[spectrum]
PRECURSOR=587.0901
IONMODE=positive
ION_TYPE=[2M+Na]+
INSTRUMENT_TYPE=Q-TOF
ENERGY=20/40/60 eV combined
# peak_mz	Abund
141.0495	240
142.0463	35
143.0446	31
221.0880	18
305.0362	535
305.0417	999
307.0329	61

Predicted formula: C12H14N2O2S2. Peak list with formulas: 141.0495 C6H9N2S+. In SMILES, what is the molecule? CN(C)c1nc(CS(=O)(=O)c2ccccc2)cs1.
